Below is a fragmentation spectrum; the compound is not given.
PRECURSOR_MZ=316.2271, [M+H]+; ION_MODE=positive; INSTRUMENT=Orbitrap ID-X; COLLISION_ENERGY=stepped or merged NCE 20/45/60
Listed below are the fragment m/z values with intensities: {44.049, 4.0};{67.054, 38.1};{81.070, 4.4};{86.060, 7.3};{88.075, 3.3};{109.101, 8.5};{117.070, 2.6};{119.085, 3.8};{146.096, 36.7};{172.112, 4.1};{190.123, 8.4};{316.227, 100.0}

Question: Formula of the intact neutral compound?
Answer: C20H29NO2
Question: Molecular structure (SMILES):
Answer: OC(COCC1CC2CCC1C2)CN1CCc2ccccc2C1
